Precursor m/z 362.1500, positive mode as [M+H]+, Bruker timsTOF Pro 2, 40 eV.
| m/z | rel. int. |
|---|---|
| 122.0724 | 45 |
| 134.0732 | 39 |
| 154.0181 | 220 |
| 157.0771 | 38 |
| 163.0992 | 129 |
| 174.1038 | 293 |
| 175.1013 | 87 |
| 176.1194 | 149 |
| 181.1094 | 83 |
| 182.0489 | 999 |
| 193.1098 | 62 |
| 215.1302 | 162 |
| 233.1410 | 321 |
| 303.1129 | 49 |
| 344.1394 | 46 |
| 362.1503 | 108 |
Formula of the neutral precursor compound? C16H20ClN7O. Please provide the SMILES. CNC(=O)c1nc(C)c(C)c(N2CCC(Nc3ncncc3Cl)C2)n1. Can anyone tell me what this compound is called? 4-[(3R)-3-[(5-chloropyrimidin-4-yl)amino]pyrrolidin-1-yl]-N,5,6-trimethylpyrimidine-2-carboxamide.
